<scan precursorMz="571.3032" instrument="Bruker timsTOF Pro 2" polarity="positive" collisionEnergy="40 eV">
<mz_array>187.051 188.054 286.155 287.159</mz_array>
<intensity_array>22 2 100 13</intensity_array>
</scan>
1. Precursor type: [2M+H]+
2. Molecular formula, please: C16H19N3O2
3. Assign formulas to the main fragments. 286.155 C16H20N3O2+, 187.051 C10H7N2O2+
4. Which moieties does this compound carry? amide, benzene ring, imidazole
5. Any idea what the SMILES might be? O=C(c1cccc(-n2cc[nH]c2=O)c1)N1CCCCCC1
